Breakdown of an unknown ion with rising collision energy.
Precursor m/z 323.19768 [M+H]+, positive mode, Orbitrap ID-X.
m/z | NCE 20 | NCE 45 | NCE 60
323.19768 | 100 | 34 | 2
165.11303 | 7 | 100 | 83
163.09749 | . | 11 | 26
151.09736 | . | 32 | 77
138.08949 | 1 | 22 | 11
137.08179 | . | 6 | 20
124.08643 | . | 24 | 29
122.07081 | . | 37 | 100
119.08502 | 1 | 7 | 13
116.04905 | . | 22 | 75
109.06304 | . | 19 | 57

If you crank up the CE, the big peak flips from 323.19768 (C18H23N6+) to 122.07081 (C6H8N3+).
Q: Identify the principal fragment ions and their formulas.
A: 165.11303 C8H13N4+; 163.09749 C8H11N4+; 151.09736 C7H11N4+; 138.08949 C6H10N4+; 137.08179 C6H9N4+; 124.08643 C6H10N3+; 122.07081 C6H8N3+; 116.04905 C8H6N+
Q: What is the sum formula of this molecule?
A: C18H22N6
Q: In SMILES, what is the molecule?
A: CN(C)c1ccc(N2CCN(Cc3ccc(C#N)cc3)CC2)nn1
